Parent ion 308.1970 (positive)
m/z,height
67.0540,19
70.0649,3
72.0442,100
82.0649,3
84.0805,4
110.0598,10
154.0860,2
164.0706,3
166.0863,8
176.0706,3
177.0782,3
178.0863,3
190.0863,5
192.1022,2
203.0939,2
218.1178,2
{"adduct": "[M+H]+", "formula": "C16H25N3O3", "fragments": "110.0598 C6H8NO+; 72.0442 C3H6NO+; 67.0540 C5H7+", "smiles": "COc1cc(NC2CCCN(C(=O)N(C)C)C2)cc(OC)c1", "instrument": "Orbitrap ID-X", "collision_energy": "NCE 60"}
